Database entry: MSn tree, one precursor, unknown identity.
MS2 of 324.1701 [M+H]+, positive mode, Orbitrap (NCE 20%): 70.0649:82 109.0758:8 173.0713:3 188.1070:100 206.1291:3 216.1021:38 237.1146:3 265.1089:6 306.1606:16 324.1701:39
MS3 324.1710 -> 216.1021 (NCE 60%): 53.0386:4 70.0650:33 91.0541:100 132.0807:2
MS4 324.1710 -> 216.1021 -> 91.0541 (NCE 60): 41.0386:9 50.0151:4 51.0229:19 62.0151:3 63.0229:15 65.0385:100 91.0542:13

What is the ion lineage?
C19H22N3O2+ -(C6H8N2)-> C13H14NO2+ -(C6H7NO2)-> C7H7+
- Determine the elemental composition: C19H21N3O2
- Propose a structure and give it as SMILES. Cc1cccc(NC(=O)C2CCCN2C(=O)Cc2ccccc2)n1
